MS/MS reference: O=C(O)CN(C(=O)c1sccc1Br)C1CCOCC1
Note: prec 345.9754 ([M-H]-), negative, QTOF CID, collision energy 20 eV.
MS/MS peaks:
mz,intensity,assignment
78.9197,100,Br-
112.0774,2,C6H10NO-
156.0676,3,C7H10NO3-
160.9061,29,C4H2BrS-
184.0610,25,C8H10NO4-
222.0579,3,C11H12NO2S-
345.9762,95,C12H13BrNO4S-
Collision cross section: 168.4
